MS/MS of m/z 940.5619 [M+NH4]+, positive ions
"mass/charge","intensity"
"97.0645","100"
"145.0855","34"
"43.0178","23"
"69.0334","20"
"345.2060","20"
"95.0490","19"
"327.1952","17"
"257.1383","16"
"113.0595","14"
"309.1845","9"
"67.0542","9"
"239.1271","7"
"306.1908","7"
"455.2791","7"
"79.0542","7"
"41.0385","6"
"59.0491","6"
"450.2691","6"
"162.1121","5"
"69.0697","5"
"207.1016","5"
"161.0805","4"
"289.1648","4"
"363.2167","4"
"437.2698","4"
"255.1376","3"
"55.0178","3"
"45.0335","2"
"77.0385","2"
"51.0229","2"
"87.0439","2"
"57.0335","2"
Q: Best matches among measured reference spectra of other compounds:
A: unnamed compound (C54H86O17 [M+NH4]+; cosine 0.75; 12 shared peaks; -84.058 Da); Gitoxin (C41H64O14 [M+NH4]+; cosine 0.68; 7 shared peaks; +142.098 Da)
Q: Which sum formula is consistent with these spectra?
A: C49H78O16
Q: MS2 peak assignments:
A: 145.0855 C7H13O3+, 97.0645 C6H9O+, 43.0178 C2H3O+
Q: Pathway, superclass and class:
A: Terpenoids / Steroids / Pregnane steroids
Q: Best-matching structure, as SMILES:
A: CC(C)C(C)=CC(=O)OC1CC2C3(C)CCC(OC4CC(OC)C(OC5CC(OC)C(OC6CC(OC)C(O)C(C)O6)C(C)O5)C(C)O4)CC3=CCC2(O)C2(O)CCC(O)(C(C)=O)C12C
Q: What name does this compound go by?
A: Qingyangshengenin B
Q: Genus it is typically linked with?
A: Cynanchum
Q: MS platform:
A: Orbitrap ID-X, MSn scans merged into one pseudo-MS2
Q: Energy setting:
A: stepped or merged NCE 15/20/40/60
